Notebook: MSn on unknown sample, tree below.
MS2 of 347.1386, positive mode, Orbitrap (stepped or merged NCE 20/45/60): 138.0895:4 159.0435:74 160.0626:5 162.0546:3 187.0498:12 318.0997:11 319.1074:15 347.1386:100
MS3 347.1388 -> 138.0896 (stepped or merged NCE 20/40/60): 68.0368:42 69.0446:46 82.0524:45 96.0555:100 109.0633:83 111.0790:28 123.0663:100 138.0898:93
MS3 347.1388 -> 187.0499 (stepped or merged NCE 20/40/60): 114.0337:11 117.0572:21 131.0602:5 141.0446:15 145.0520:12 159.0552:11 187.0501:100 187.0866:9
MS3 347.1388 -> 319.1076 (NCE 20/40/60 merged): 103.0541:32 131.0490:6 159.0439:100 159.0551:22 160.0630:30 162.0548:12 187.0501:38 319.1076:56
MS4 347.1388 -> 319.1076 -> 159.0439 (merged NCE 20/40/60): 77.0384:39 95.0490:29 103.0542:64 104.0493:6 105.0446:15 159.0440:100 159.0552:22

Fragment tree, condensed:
C21H19N2O3+ -(C11H12O)-> C10H7N2O2+
C21H19N2O3+ -(C2H4)-> C19H15N2O3+ -(C9H8N2O)-> C10H7O2+
{"adduct": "[M+H]+", "formula": "C21H18N2O3", "smiles": "O=C(Nc1ccc(OCC)c2ncccc12)c1oc2ccccc2c1C"}
